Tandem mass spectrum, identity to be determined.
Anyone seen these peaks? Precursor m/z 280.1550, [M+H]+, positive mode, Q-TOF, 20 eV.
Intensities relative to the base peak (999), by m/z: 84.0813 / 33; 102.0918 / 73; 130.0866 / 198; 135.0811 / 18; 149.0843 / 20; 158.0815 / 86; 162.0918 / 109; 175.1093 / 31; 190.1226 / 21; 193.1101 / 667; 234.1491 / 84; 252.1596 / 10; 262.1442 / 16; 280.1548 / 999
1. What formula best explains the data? C15H21NO4
2. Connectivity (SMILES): CCC(C(=O)O)N1CCOC(c2cccc(OC)c2)C1
